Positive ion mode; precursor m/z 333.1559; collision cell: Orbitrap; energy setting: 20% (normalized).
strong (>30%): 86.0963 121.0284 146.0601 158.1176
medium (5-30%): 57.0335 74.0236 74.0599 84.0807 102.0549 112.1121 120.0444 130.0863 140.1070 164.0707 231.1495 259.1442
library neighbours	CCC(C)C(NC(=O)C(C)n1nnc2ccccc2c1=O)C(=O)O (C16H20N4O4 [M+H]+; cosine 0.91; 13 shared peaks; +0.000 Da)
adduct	[M+H]+
formula	C16H20N4O4
diagnostic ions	86.0963 = leucine/isoleucine immonium
smiles	CC(C)CC(NC(=O)C(C)n1nnc2ccccc2c1=O)C(=O)O
